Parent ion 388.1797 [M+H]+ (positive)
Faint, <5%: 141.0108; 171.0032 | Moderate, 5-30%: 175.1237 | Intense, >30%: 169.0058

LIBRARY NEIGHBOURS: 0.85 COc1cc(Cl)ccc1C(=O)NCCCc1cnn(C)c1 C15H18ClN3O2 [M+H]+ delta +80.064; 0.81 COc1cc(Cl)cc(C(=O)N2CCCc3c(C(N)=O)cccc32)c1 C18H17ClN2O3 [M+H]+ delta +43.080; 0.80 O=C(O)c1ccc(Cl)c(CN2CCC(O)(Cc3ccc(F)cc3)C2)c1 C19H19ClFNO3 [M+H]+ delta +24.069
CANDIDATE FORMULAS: C15H30FNO7S (-0.7 ppm), C21H26ClN3O2 (+2.8 ppm), C11H24ClF2N9O2 (+3.8 ppm), C24H22FN3O (-5.9 ppm); 79 CHNOPSFCl formulas within 10 ppm
FORMULA: C21H26ClN3O2
FRAGMENTS: 175.1237 C11H15N2+, 169.0058 C8H6ClO2+
SMILES: CCN(CC1CCN(c2ccccn2)CC1)C(=O)c1ccc(OC)c(Cl)c1
INSTRUMENT: Bruker timsTOF Pro 2
COLLISION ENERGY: 40 eV
CCS: 196.4
